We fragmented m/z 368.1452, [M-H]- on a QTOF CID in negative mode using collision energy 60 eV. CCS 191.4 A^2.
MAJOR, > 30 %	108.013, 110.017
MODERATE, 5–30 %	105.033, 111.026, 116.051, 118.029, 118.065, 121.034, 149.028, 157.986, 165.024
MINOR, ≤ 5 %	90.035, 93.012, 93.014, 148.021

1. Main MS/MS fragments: 118.065 C8H8N-, 118.029 C7H4NO-, 108.013 C2H6NO2S-
2. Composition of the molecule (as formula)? C17H24FN3O3S
3. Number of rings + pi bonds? 7
4. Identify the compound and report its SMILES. CCNS(=O)(=O)c1ccc(F)c(C(=O)N2CCC23CCN(C)CC3)c1
